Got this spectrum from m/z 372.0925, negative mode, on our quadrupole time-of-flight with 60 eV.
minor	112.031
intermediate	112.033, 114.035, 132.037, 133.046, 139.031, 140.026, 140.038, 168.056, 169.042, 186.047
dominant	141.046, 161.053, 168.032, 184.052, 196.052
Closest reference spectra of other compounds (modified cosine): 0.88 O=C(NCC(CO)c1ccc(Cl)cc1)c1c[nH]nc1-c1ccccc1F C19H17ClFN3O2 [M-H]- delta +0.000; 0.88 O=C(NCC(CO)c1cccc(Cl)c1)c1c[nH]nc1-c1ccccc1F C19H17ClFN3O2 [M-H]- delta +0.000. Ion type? [M-H]-. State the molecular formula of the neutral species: C19H17ClFN3O2. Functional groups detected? amide, methoxy, benzene ring, pyrazole, aryl fluoride, aryl chloride. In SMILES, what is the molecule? c1ccc(C(CNC(=O)c2c[nH]nc2-c2ccccc2F)OC)cc1Cl.
